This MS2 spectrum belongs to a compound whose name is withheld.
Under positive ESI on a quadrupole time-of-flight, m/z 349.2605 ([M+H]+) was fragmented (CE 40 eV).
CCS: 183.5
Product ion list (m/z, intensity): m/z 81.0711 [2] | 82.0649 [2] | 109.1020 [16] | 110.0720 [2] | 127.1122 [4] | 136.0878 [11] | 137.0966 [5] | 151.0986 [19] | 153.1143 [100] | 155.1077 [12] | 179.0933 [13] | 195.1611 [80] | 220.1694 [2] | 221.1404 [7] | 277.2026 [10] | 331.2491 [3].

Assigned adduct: [M+H]+. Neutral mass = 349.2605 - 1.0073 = 348.2532 Da.
Note: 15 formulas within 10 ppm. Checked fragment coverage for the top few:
C19H32N4O2 +2.0 ppm, 100%
C17H37N2O3P -2.7 ppm, 98%
C15H28N10 +9.7 ppm, 95%
Result: C19H32N4O2 (+2.0 ppm, RDBE 6). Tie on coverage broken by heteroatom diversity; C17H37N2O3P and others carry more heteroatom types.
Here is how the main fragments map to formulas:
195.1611 C10H19N4+, loss of C9H14O2
179.0933 C8H11N4O+, loss of C11H22O
155.1077 C9H15O2+, loss of C10H18N4
153.1143 C7H13N4+, loss of C12H20O2
151.0986 C7H11N4+, loss of C12H22O2
136.0878 C7H10N3+, loss of C12H23NO2
109.1020 C8H13+, loss of C11H20N4O2
Likely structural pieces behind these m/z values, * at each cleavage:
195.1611 *N1CCC(c2nncn2C(C)C)CC1
179.0933 *C(=O)N1CCC(c2nncn2*)CC1
155.1077 *C(=O)C1CCCOC1C(C)C
153.1143 *N1CCC(c2nncn2*)CC1
Name: 4-[4-(propan-2-yl)-4H-1,2,4-triazol-3-yl]-1-[2-(propan-2-yl)oxane-3-carbonyl]piperidine; Formula: C19H32N4O2; SMILES: CC(C)C1OCCCC1C(=O)N1CCC(c2nncn2C(C)C)CC1
